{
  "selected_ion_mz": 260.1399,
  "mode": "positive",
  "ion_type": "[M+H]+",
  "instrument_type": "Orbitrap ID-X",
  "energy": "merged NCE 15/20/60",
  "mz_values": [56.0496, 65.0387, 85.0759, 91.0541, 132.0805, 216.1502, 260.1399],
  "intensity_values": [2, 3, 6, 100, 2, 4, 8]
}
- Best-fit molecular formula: C14H17N3O2
- Precursor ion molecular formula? C14H18N3O2+
- Index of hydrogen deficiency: 8
- Proposed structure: N#CCC1CNCCN1C(=O)OCc1ccccc1
